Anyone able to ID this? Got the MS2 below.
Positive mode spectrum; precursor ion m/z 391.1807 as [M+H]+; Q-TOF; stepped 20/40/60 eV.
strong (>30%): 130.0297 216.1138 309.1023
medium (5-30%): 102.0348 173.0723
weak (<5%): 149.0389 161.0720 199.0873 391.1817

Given [M+H]+, one obtains M = 391.1807 - 1.0073 = 390.1734 Da.
Exam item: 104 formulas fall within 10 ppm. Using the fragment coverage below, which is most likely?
C19H24ClFN6 -0.2 ppm, 100%
C16H27FN4O4S -0.7 ppm, 99%
C17H20F2N8O +1.6 ppm, 100%
C19H26N4O3S +2.2 ppm, 100%
C18H28ClFN2O4 +3.2 ppm, 99%
While C19H26N4O3S and C19H24ClFN6 explain an equal share of the peaks, the assignment goes to C19H26N4O3S (+2.2 ppm, RDBE 9).
So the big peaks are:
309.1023 C13H17N4O3S+, loss of C6H10
216.1138 C12H14N3O+, loss of C7H13NO2S
173.0723 C10H9N2O+, loss of C9H18N2O2S
161.0720 C9H9N2O+, loss of C10H18N2O2S
130.0297 C8H4NO+, loss of C11H23N3O2S
102.0348 C7H4N+, loss of C12H23N3O3S
Answer: C19H26N4O3S, CN(C1CCCCC1)S(=O)(=O)N1CCN(C(=O)c2cccc(C#N)c2)CC1
